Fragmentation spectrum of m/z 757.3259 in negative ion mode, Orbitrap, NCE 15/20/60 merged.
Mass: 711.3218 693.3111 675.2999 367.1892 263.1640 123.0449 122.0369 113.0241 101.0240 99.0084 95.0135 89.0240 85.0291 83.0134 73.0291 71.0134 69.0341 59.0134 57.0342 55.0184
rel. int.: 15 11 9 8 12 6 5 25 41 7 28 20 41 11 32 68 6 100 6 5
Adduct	[M+HCOO]-
Formula	C35H52O15
Precursor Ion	C36H53O17-
Diagnostic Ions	113.0241 = hexuronic-acid or hexose ring fragment, 59.0134 = acetate or sugar cross-ring ion
Class	Lipids and lipid-like molecules > Steroids and steroid derivatives > Steroid lactones
Smiles	CC1OC(OC2CCC3(C=O)C(CCC4C3CCC3(C)C(C5=CC(=O)OC5)C(O)CC43O)C2)C(O)C(O)C1OC1OC(CO)C(O)C(O)C1O
